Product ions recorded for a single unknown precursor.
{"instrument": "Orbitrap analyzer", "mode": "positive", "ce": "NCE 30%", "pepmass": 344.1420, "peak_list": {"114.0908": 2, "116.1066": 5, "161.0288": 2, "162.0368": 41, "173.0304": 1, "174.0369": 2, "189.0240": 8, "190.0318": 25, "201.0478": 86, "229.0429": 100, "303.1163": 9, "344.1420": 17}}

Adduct [M+H]+ -> M = 344.1420 - 1.0073 = 343.1347 Da
Taking C18H21N3O2S from the 32 candidates at 5 ppm (-2.1 ppm error, RDBE 10).
Fragment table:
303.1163 C16H19N2O2S+, loss of C2H3N
229.0429 C12H9N2OS+, loss of C6H13NO
201.0478 C11H9N2S+, loss of C7H13NO2
190.0318 C10H8NOS+, loss of C8H14N2O
162.0368 C9H8NS+, loss of C9H14N2O2
Correct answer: CC1CN(C(=O)Cn2cc(SCC#N)c3ccccc32)CC(C)O1 with formula C18H21N3O2S
